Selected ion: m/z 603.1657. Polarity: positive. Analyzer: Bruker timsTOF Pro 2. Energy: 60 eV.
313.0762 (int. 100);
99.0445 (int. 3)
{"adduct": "[2M+Na]+", "formula": "C12H13F3N2O3", "groups": "amide; pyridine; trifluoromethyl", "smiles": "O=C(NCC1COCCO1)c1ncccc1C(F)(F)F", "name": "N-[(1,4-dioxan-2-yl)methyl]-3-(trifluoromethyl)pyridine-2-carboxamide"}
